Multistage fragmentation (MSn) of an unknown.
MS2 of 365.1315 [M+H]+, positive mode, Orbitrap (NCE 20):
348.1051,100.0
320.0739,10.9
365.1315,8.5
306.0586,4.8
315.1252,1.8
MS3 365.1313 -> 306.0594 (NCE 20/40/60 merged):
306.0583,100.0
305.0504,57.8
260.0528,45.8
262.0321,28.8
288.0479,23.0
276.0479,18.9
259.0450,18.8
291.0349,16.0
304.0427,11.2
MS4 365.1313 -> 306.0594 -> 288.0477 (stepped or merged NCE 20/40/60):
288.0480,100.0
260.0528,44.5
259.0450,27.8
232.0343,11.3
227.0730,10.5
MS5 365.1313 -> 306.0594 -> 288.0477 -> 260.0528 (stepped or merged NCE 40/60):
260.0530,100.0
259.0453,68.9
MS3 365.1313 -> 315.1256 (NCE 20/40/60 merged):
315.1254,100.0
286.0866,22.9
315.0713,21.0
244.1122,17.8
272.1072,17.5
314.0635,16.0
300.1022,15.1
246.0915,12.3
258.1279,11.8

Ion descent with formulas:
C21H21N2O2S+ -(C3H9N)-> C18H12NO2S+ -(H2O)-> C18H10NOS+ -(CO)-> C17H10NS+
FORMULA: C21H20N2O2S
SMILES: Cc1cc(O)c(-c2ccc(C(C)CN)cc2)c2c1[nH]c(=O)c1sccc12
